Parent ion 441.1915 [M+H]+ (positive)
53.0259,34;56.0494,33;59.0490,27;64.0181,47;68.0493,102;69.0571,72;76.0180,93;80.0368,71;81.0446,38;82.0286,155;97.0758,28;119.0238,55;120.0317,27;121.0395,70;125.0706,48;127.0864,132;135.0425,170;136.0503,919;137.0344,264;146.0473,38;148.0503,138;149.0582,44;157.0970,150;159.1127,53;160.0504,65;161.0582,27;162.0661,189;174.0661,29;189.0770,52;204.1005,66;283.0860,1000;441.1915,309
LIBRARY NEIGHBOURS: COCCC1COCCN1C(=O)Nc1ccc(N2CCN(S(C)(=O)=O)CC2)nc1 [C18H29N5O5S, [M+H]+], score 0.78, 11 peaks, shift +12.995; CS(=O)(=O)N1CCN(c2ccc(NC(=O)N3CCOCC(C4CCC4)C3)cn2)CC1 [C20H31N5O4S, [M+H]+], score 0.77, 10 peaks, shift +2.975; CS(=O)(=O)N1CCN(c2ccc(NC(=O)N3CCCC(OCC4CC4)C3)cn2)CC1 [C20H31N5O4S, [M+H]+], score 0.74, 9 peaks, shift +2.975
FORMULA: C18H28N6O5S
FRAGMENTS: 283.0860 C11H15N4O3S+; 137.0344 C6H5N2O2+; 136.0503 C6H6N3O+
SMILES: COCCN1CCN(C(=O)Nc2ccc(N3CCN(S(C)(=O)=O)CC3)nc2)CC1=O
INSTRUMENT: Orbitrap ID-X, MSn scans merged into one pseudo-MS2
COLLISION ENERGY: stepped or merged NCE 20/30/40/60
